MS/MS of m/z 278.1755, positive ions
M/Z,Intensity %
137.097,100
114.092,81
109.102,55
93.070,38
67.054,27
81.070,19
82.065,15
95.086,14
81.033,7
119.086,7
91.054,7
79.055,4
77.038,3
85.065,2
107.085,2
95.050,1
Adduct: [M+H-NH3]+
Formula: C16H26N2O3
Fragments: 137.097 C9H13O+, 114.092 C6H12NO+, 109.102 C8H13+, 95.086 C7H11+, 93.070 C7H9+, 82.065 C5H8N+, 81.070 C6H9+, 67.054 C5H7+
Rdbe: 5
Smiles: COCC1(C(N)=O)CCCN1C(=O)C=C1CCC(C)CC1
Instrument: Bruker timsTOF Pro 2
Collision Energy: 40 eV
Ccs: 167.2
